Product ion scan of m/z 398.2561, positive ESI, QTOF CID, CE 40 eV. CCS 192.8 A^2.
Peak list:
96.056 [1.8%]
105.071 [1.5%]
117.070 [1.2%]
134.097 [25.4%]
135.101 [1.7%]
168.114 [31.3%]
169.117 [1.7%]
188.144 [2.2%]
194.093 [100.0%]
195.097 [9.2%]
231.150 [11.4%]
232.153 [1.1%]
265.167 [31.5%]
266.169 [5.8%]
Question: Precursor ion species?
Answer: [M+H]+
Question: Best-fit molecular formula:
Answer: C22H31N5O2
Question: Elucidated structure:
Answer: CC(C)(CNC(=O)Nc1ccnn1CC1CCOC1)N1CCc2ccccc2C1
